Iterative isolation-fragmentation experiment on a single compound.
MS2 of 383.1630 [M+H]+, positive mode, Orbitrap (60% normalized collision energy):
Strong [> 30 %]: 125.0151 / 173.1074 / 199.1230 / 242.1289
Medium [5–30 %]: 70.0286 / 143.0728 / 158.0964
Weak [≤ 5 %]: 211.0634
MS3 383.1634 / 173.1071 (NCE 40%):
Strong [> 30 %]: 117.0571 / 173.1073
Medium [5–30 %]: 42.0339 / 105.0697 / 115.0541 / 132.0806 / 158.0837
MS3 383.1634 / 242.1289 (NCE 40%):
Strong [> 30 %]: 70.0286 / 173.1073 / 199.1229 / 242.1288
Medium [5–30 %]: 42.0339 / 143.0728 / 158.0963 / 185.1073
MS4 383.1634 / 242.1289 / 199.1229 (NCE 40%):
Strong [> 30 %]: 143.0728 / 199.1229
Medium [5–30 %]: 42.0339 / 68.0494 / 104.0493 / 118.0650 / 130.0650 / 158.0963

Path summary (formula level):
C21H24ClN4O+, minus C10H11ClN2O gives C11H13N2+
C21H24ClN4O+, minus C7H8ClN gives C14H16N3O+, minus CHNO gives C13H15N2+
Formula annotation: C21H23ClN4O. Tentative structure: Cc1nn(CCNC(=O)NCc2ccc(Cl)cc2)c(C)c1-c1ccccc1.
